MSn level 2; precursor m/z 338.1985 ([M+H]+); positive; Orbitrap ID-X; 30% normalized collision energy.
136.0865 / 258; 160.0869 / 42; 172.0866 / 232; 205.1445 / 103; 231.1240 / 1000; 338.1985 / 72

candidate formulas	C16H32FNOS2 (+0.9 ppm), C19H23N5O (+2.9 ppm), C15H31NO5S (-3.2 ppm), C13H25F2N5O3 (-3.9 ppm); 12 CHNOPSFCl formulas within 5 ppm
formula	C19H23N5O
fragments	231.1240 C12H15N4O+, 172.0866 C10H10N3+, 136.0865 C7H10N3+
smiles	Cc1ccnc(N2CC3CN(C(=O)Nc4ccccc4C)CC3C2)n1
name	N-(2-methylphenyl)-5-(4-methylpyrimidin-2-yl)-octahydropyrrolo[3,4-c]pyrrole-2-carboxamide
